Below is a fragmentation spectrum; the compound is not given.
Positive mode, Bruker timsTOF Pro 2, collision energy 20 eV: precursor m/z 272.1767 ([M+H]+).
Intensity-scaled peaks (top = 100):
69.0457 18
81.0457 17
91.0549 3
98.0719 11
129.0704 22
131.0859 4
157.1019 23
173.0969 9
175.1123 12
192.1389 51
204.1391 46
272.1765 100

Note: [M+H]+ assumed; M = 272.1767 - 1.0073 = 271.1694 Da.
9 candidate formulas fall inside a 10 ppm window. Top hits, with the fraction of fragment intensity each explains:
C13H22FN3O2 -0.7 ppm, 30%
C16H21N3O +3.5 ppm, 84%
C13H25N3OS -8.9 ppm, 30%
Taking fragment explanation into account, C16H21N3O ranks highest (+3.5 ppm; RDBE 8).
Fragment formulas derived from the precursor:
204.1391 C13H18NO+, loss of C3H4N2
192.1389 C12H18NO+, loss of C4H4N2
175.1123 C12H15O+, loss of C4H7N3
173.0969 C12H13O+, loss of C4H9N3
157.1019 C12H13+, loss of C4H9N3O
129.0704 C10H9+, loss of C6H13N3O
98.0719 C4H8N3+, loss of C12H14O
81.0457 C4H5N2+, loss of C12H17NO
69.0457 C3H5N2+, loss of C13H17NO
Pretty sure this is [(1H-imidazol-2-yl)methyl][(4-phenyloxan-4-yl)methyl]amine, C16H21N3O, SMILES c1ccc(C2(CNCc3ncc[nH]3)CCOCC2)cc1.
